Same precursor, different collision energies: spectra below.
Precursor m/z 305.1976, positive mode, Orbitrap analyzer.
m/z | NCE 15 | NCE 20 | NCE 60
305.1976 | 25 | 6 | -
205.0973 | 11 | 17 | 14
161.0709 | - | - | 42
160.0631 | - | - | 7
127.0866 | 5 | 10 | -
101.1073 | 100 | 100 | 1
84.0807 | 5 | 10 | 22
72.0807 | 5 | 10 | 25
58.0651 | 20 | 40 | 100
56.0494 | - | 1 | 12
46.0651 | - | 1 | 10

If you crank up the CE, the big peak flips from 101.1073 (C5H13N2+) to 58.0651 (C3H8N+).
The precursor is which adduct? [M+H]+. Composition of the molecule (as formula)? C16H24N4O2. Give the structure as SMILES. CN(C)C1CN(C(=O)Nc2cccc(N3CCOCC3)c2)C1.
